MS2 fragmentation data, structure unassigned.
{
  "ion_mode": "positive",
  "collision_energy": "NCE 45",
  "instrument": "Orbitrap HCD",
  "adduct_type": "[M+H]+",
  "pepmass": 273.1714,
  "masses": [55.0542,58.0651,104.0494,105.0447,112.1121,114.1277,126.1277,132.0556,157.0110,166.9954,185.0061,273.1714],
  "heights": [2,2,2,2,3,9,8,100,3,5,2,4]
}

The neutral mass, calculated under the [M+H]+ assumption, is 273.1714 - 1.0073 = 272.1641 Da.
Entry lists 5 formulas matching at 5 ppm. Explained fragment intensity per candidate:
C7H22ClFN8 +0.5 ppm, 8%
C15H20N4O +1.5 ppm, 92%
C12H21FN4O2 -2.7 ppm, 17%
C13H25N2O2P -4.6 ppm, 17%
With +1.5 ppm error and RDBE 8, C15H20N4O fits the fragments better than the alternatives.
Identify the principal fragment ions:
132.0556 C7H6N3+, loss of C8H15NO
126.1277 C8H16N+, loss of C7H5N3O
114.1277 C7H16N+, loss of C8H5N3O
112.1121 C7H14N+, loss of C8H7N3O
Fragmentation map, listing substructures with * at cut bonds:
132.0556 *Cn1ncc2cccnc21
114.1277 *N1CCCCCCC1
112.1121 *N1CCCCCCC1
We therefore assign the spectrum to C(=O)(Cn1ncc2cccnc21)N1CCCCCCC1, a compound of formula C15H20N4O.
